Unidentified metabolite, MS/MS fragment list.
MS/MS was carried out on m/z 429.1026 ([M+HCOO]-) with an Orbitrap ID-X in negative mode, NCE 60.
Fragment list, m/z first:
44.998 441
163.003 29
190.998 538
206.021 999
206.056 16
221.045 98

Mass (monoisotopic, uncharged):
384.1056
Which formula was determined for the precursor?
C18H21O12-
Annotate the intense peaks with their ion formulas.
221.045 C11H9O5-, 206.021 C10H6O5-, 44.998 CHO2-
Annotate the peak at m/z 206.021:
C10H6O5-
Product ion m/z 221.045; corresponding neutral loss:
C7H12O7
Suggest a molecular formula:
C17H20O10
Double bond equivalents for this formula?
8
What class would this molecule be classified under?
Coumarins and derivatives / Coumarin glycosides
Which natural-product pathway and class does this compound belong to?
Shikimates and Phenylpropanoids > Coumarins > Simple coumarins
Predicted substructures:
alcohol; methoxy; glycoside; benzene ring
Connectivity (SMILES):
COc1cc2ccc(=O)oc2c(OC)c1OC1OC(CO)C(O)C(O)C1O
Common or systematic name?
Calycanthoside
Organisms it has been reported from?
Eleutherococcus senticosus, Salsola laricifolia and others
